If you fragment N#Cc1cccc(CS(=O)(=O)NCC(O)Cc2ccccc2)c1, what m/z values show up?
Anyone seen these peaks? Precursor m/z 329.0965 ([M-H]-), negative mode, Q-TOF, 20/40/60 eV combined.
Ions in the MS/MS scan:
tall, > 30 %: 116.0516 [C8H6N-]	237.0333 [C10H9N2O3S-]	311.0876 [C17H15N2O2S-]	329.0968 [C17H17N2O3S-]
medium, 5–30 %: 180.0132 [C8H6NO2S-]
short, ≤ 5 %: 195.0235 [C8H7N2O2S-]
Collision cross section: 184.6
